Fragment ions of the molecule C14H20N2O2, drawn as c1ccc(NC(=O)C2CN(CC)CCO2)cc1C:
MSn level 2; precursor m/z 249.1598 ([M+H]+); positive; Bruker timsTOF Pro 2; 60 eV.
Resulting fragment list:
- 77.039 (106) C6H5+
- 79.056 (32) C6H7+
- 84.082 (999) C5H10N+
- 86.097 (284) C5H12N+
- 91.055 (541) C7H7+
- 93.058 (230) C6H7N+
- 106.066 (69) C7H8N+
- 108.081 (122) C7H10N+
- 114.092 (247) C6H12NO+
- 117.057 (35) C8H7N+
- 119.073 (38) C8H9N+
- 133.053 (28) C8H7NO+
Collision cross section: 167.1
